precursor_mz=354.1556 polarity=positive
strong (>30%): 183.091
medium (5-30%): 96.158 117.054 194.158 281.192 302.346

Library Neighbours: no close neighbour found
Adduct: [M+H]+
Formula: C18H19N5O3
Smiles: Cc1ccccc1OC(C)CNC(=O)c1ccnc2c(C(N)=O)cnn12
Instrument: Bruker timsTOF Pro 2
Collision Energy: 20/40/60 eV combined
Ccs: 268.2
